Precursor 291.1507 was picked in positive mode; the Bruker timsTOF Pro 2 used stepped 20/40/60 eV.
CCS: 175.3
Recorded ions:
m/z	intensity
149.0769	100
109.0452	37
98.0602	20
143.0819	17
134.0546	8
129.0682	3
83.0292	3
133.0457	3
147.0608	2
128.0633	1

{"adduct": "[M+H]+", "formula": "C16H19FN2O2", "smiles": "O=C1CCCC(C(=O)NC2CCCc3cc(F)ccc32)N1"}
